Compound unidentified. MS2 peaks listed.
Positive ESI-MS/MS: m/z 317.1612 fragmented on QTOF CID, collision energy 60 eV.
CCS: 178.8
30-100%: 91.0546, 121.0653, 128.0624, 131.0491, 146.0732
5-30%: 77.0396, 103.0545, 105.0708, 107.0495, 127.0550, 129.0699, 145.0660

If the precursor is [M+H]+, then M = 317.1612 - 1.0073 = 316.1539 Da.
Mass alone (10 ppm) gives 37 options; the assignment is C16H20N4O3, error +1.2 ppm, RDBE 9.
Fragment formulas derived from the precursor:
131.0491 C9H7O+, loss of C7H14N4O2
128.0624 C10H8+, loss of C6H13N4O3
121.0653 C8H9O+, loss of C8H12N4O2
107.0495 C7H7O+, loss of C9H14N4O2
105.0708 C8H9+, loss of C8H12N4O3
103.0545 C8H7+, loss of C8H14N4O3
91.0546 C7H7+, loss of C9H14N4O3; benzyl/tropylium
In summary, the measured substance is COc1ccc(C2CCN(C(=O)NCc3nonc3C)C2)cc1, of composition C16H20N4O3.
